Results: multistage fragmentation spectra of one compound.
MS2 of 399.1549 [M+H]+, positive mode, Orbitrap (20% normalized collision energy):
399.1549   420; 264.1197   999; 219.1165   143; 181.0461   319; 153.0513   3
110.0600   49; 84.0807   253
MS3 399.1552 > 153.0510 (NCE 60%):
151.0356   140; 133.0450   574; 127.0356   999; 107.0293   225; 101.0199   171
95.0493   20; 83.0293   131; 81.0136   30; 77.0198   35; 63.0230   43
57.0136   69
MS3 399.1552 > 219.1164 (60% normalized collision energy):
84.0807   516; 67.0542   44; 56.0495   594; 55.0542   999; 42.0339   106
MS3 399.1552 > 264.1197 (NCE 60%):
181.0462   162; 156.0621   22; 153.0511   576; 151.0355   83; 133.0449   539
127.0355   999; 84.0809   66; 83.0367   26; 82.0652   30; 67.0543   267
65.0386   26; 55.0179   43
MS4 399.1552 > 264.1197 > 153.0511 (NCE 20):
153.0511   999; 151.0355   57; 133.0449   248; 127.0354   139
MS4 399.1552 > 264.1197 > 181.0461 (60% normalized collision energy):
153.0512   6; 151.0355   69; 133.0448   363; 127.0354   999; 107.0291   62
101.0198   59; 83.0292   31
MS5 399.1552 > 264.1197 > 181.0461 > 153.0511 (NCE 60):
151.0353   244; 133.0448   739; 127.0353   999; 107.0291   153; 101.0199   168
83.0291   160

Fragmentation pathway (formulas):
C19H25F2N2O3S+ -(C10H18N2O3S)-> C9H7F2+
C19H25F2N2O3S+ -(C10H6F2O)-> C9H19N2O2S+
C19H25F2N2O3S+ -(C4H9NO2S)-> C15H16F2NO+ -(C6H9NO)-> C9H7F2+
C19H25F2N2O3S+ -(C4H9NO2S)-> C15H16F2NO+ -(C5H9N)-> C10H7F2O+ -(CO)-> C9H7F2+
FORMULA	C19H24F2N2O3S
SMILES	O=C(C1CC1c1c(F)cccc1F)N1CCC(N2CCS(=O)(=O)CC2)CC1
